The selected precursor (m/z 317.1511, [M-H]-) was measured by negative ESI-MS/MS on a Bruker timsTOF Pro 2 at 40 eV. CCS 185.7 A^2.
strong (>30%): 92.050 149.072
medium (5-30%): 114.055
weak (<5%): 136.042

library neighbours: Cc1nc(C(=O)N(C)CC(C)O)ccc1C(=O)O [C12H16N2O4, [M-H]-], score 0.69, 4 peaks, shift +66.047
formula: C17H22N2O4
fragments: 149.072 C8H9N2O-, 136.042 C7H6NO2-, 114.055 C5H8NO2-, 92.050 C6H6N-
smiles: O=C(CCC1CCCC1)NCC(=O)Nc1cccc(C(=O)O)c1
